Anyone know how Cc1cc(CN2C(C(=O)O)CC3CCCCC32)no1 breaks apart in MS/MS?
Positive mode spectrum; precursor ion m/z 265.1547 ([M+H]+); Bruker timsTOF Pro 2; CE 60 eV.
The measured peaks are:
67.0555 (30) C5H7+
77.0397 (48) C6H5+
79.0553 (100) C6H7+
80.0503 (32) C5H6N+
81.0708 (84) C6H9+
88.0403 (22) C3H6NO2+
91.0550 (71) C7H7+
93.0704 (14) C7H9+
94.0660 (57) C6H8N+
95.0736 (31) C6H9N+
95.0862 (20) C7H11+
96.0452 (25) C5H6NO+
108.0819 (28) C7H10N+
109.1016 (22) C8H13+
122.0970 (23) C8H12N+
136.1129 (43) C9H14N+
